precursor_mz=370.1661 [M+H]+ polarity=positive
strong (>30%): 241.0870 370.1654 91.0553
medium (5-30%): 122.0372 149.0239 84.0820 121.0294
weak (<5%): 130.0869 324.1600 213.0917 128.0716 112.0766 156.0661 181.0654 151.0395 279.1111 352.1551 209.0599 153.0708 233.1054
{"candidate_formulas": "C13H25ClFN5O4 (+2.5 ppm), C21H23NO5 (+3.3 ppm), C19H25F2NO2S (+3.8 ppm), C15H32NO3PS2 (+7.3 ppm), C10H24F4N5O3P (+9.6 ppm); 65 CHNOPSFCl formulas within 10 ppm", "formula": "C21H23NO5", "fragments": "241.0870 C15H13O3+, 122.0372 C7H6O2+, 91.0553 C7H7+", "smiles": "COc1cc(C(=O)N2CCC(C)(C(=O)O)C2)ccc1OCc1ccccc1", "instrument": "Bruker timsTOF Pro 2", "collision_energy": "20/40/60 eV combined", "ccs": "195.2"}
